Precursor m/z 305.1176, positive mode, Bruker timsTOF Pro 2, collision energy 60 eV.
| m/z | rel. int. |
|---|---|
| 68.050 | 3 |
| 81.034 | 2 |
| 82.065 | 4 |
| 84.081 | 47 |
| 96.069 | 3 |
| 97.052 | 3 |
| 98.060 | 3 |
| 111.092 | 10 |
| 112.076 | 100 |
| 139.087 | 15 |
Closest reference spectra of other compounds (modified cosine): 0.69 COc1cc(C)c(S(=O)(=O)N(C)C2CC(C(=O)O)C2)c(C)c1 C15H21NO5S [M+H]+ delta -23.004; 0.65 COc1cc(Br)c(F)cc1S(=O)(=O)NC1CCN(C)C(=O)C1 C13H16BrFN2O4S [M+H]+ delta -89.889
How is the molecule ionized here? [M+H]+
Neutral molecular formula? C12H20N2O5S
Anyone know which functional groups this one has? amide; lactam; sulfone; methoxy
Compound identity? N-(4-methoxy-1,1-dioxo-1lambda6-thiolan-3-yl)-1,3-dimethyl-2-oxopyrrolidine-3-carboxamide
Best-matching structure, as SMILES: COC1CS(=O)(=O)CC1NC(=O)C1(C)CCN(C)C1=O
